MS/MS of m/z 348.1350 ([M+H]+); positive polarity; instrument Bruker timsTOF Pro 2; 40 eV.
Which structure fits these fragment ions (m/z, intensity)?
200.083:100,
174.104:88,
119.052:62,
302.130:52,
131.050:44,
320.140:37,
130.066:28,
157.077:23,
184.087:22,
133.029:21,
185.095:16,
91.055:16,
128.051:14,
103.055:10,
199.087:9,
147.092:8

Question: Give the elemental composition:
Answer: C20H17N3O3
Question: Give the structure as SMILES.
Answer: Cc1cnn(-c2ccccc2)c1NC(=O)C1Cc2ccccc2C(=O)O1
